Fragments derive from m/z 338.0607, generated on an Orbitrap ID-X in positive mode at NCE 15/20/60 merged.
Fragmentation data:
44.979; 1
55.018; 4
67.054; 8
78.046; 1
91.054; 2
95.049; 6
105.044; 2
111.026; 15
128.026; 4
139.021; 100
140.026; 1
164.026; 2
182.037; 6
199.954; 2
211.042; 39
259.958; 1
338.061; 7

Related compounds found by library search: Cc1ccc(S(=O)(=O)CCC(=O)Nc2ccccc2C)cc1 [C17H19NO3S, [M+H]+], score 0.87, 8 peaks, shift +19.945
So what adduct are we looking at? [M+H]+
So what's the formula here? C16H16ClNO3S
Peak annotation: 211.042 C10H11O3S+, 182.037 C9H9ClNO+, 139.021 C7H7OS+, 111.026 C6H7S+, 55.018 C3H3O+
Groups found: amide, sulfone, benzene ring, aryl chloride
SMILES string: Cc1ccc(S(=O)(=O)CCC(=O)Nc2ccc(Cl)cc2)cc1
